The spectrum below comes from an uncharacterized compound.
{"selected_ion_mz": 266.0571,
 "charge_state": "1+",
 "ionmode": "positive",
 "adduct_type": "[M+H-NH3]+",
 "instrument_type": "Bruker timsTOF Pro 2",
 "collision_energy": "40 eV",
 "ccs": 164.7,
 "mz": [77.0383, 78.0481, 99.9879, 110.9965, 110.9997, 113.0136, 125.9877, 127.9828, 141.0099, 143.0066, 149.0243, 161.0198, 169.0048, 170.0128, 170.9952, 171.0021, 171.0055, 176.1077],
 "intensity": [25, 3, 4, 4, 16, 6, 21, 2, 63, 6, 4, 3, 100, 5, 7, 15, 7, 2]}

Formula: C13H15ClN2O3
Smiles: COc1cc(C(=O)N2CCCC2C(N)=O)ccc1Cl
